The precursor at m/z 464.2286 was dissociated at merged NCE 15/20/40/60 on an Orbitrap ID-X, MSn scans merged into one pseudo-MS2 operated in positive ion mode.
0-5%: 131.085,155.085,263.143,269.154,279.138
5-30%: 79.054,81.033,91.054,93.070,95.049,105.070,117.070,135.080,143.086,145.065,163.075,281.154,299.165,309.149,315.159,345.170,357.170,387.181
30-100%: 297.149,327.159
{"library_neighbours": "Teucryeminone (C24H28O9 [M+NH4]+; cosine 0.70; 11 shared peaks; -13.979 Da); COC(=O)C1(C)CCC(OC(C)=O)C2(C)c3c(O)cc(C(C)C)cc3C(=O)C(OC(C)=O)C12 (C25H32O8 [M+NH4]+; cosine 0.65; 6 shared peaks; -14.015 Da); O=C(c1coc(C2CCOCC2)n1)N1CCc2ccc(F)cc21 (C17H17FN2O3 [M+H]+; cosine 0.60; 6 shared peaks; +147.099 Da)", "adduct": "[M+NH4]+", "candidate_formulas": "C16H32ClFN4O7 (+0.9 ppm), C24H30O8 (+1.6 ppm), C22H32F2O5S (+2.1 ppm), C10H24F6N10O3 (+2.4 ppm); 88 CHNOPSFCl formulas within 5 ppm", "formula": "C24H30O8", "fragments": "327.159 C20H23O4+; 309.149 C20H21O3+; 297.149 C19H21O3+", "np_class": "Terpenoids > Diterpenoids", "smiles": "CC(=O)OCC12C(=O)CC(C)C3(CC(c4ccoc4)OC3OC(C)=O)C1CCCC21CO1", "name": "Gnaphalidin"}
